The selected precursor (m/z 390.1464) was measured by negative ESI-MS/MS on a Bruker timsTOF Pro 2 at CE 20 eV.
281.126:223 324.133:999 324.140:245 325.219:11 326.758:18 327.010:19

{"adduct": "[M+HCOO]-", "formula": "C18H20FN3O3", "rdbe": "10", "smiles": "Cc1ccc(-c2cnc(CCC(=O)N3CC(F)CC3C(N)=O)o2)cc1"}
